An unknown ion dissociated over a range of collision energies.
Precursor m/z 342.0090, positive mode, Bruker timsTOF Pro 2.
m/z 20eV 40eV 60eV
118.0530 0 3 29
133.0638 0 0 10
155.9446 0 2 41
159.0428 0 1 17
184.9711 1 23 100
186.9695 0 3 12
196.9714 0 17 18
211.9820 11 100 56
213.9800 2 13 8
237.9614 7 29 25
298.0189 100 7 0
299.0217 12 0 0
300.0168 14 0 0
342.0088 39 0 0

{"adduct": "[M+H]+", "fragments": "298.0189 C11H13BrN3O2+; 237.9614 C8H5BrN3O+; 211.9820 C7H7BrN3+; 196.9714 C7H6BrN2+; 118.0530 C7H6N2+", "formula": "C12H12BrN3O4", "smiles": "COC(C)(C(=O)O)C(=O)Nc1cnc2cc(Br)ccn12"}
